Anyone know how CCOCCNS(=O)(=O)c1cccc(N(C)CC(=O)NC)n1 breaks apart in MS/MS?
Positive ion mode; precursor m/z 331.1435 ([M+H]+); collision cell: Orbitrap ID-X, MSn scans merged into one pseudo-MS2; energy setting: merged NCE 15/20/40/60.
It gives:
93.057 255, 94.065 281, 106.052 259, 121.076 989, 139.087 661, 228.080 705, 272.107 1000, 300.102 580
